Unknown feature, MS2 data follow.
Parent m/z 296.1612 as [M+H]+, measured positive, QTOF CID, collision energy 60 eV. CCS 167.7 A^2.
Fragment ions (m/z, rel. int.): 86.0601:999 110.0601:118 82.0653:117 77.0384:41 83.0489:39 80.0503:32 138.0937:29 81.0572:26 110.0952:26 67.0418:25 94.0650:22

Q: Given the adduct [M+H]+, what is the neutral mass? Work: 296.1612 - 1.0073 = 295.1539 Da.
Accurate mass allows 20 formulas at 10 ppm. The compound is C14H21N3O4 (+2.4 ppm, 6 rings plus double bonds).
Main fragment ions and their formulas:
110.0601 C6H8NO+, loss of C8H14N2O3
86.0601 C4H8NO+, loss of C10H14N2O3
83.0489 C5H7O+, loss of C9H15N3O3
82.0653 C5H8N+, loss of C9H14N2O4
80.0503 C5H6N+, loss of C9H16N2O4
Portions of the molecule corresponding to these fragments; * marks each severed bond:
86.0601 *C1COCCN1*
Pretty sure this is CCc1noc(CC)c1CC(=O)N1CCOCC1C(N)=O - formula checks out as C14H21N3O4.
